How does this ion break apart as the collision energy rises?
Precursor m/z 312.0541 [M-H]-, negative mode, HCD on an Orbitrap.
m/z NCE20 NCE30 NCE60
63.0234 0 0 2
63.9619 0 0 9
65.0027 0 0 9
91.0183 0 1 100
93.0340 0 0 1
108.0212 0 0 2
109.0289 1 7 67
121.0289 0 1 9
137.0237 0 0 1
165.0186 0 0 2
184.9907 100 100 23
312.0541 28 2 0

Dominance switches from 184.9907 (C7H5O4S-) to 91.0183 (C6H3O-) across the collision energy range.
Which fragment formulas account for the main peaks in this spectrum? 184.9907 C7H5O4S-, 109.0289 C6H5O2-, 91.0183 C6H3O-
Give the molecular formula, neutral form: C13H15NO6S
Any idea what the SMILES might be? CC1CCC(C(=O)O)N1S(=O)(=O)c1ccc2c(c1)OCO2
